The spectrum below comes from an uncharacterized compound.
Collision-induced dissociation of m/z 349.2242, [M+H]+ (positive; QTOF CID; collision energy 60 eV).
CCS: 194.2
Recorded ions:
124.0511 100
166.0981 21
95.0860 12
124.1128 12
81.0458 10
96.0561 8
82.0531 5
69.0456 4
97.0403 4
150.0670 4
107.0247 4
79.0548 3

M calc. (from [M+H]+): 349.2242 - 1.0073 = 348.2169 Da
Elemental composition C18H28N4O3 (+2.2 ppm, RDBE 7), picked from 22 formulas within 10 ppm.
Interpretation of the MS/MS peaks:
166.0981 C8H12N3O+, loss of C10H17NO2
150.0670 C7H8N3O+, loss of C11H21NO2
124.1128 C8H14N+, loss of C10H15N3O3
124.0511 C5H6N3O+, loss of C13H23NO2
96.0561 C4H6N3+, loss of C14H23NO3
95.0860 C7H11+, loss of C11H18N4O3
82.0531 C4H6N2+, loss of C14H23N2O3
81.0458 C4H5N2+, loss of C14H24N2O3
69.0456 C3H5N2+, loss of C15H24N2O3
These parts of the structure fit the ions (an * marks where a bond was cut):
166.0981 *C(=O)Nc1cn(C)nc1C(C)C
124.1128 *N1CC2CCCCC2(*)C1
124.0511 *C(=O)Nc1cn(C)nc1*
96.0561 *Nc1cn(C)nc1*
Record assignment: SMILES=COC(=O)C12CCCCC1CN(C(=O)Nc1cn(C)nc1C(C)C)C2; formula=C18H28N4O3
